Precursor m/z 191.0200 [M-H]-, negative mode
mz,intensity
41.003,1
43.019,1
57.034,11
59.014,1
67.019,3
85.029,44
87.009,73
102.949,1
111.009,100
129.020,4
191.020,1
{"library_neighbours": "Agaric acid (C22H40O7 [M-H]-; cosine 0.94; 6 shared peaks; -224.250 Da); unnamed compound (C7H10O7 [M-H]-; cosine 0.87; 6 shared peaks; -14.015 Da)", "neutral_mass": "192.0270", "candidate_formulas": "C6H8O7 (+1.4 ppm), C7H12O2S2 (-3.1 ppm), C7H7ClF2N2 (+3.6 ppm), C5H6F2N4S (-4.4 ppm)", "formula": "C6H8O7", "smiles": "O=C(O)CC(O)(CC(=O)O)C(=O)O", "name": "citric acid", "reported_from": "Caenorhabditis elegans, Aronia melanocarpa, Vaccinium macrocarpon, Punica granatum, among others", "instrument": "Orbitrap ID-X", "collision_energy": "30% (normalized)"}
